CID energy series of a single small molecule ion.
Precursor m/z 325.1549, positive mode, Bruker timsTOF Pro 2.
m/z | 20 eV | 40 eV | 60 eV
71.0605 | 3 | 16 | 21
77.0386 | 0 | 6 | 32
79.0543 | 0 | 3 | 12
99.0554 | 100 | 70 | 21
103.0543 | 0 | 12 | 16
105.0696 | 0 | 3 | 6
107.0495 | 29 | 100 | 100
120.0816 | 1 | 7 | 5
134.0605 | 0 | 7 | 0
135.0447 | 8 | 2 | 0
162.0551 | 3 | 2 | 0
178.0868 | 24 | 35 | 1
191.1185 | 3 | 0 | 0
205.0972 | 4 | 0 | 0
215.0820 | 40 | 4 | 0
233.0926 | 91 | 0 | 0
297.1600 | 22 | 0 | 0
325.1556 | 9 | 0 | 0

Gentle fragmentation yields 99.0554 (C4H7N2O+) as the main ion, while stronger fragmentation makes 107.0495 (C7H7O+) the main ion.
{"adduct": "[M+H]+", "formula": "C19H20N2O3", "smiles": "Cc1ccccc1C1C(=O)NCCN1C(=O)Cc1cccc(O)c1"}
